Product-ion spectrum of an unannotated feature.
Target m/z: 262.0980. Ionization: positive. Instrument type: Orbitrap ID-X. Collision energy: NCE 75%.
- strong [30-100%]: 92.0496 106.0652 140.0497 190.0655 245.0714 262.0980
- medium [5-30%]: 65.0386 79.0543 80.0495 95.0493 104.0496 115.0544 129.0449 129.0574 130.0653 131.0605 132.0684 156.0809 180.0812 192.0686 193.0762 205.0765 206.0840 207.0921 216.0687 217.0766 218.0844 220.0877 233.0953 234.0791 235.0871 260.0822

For [M+H]+ the neutral molecule weighs 262.0980 - 1.0073 = 261.0907.
The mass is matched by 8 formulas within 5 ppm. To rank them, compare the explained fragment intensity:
C16H11N3O +2.0 ppm, 100%
C8H15N5O3S +4.5 ppm, 67%
C8H13ClFN7 +0.9 ppm, 59%
C8H12F5N3O +2.6 ppm, 56%
On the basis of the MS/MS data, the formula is C16H11N3O (+2.0 ppm; 13 rings and double bonds).
Interpretation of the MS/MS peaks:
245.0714 C16H9N2O+, loss of ammonia (H3N)
233.0953 C15H11N3+, loss of CHO
218.0844 C15H10N2+, loss of CH2NO
217.0766 C15H9N2+, loss of CH3NO
216.0687 C15H8N2+, loss of CH4NO
The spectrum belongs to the C16H11N3O compound N=c1cc2oc3cc(N)ccc3nc-2c2ccccc12.
Which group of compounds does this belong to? Benzoxazines / Phenoxazines
